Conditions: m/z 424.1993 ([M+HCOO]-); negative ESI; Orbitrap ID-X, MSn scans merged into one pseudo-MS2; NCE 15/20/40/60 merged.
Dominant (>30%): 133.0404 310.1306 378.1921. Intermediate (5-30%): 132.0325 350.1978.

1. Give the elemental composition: C21H25N5O2
2. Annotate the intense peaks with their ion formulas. 378.1921 C21H24N5O2-, 350.1978 C20H24N5O-, 310.1306 C16H16N5O2-, 133.0404 C7H5N2O-
3. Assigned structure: CN(C)c1cc(CNC(=O)c2ccc3c(c2)[nH]c(=O)n3C2CCCC2)ccn1
